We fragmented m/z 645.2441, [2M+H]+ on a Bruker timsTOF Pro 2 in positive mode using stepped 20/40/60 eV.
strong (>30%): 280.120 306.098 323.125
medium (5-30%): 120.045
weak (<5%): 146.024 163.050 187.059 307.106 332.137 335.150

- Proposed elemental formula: C16H14N6O2
- Best-matching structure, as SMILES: NC(=O)Nc1cccc(C(=O)Nc2cccc(-c3nnc[nH]3)c2)c1
